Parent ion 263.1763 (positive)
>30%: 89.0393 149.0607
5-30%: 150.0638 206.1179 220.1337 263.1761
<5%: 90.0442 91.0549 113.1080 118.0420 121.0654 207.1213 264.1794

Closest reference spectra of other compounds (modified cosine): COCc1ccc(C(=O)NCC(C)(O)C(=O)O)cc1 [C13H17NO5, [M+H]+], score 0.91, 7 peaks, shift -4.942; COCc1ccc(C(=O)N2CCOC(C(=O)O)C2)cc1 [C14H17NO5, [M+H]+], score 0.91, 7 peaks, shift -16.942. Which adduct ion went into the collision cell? [M+H]+. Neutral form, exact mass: 262.1681. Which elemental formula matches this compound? C15H22N2O2. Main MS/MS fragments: 220.1337 C13H18NO2+; 206.1179 C12H16NO2+; 149.0607 C9H9O2+; 121.0654 C8H9O+; 89.0393 C7H5+. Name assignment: 1-[4-(methoxymethyl)benzoyl]-4-methyl-1,4-diazepane. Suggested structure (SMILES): COCc1ccc(C(=O)N2CCCN(C)CC2)cc1. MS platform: Bruker timsTOF Pro 2. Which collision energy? stepped 20/40/60 eV.
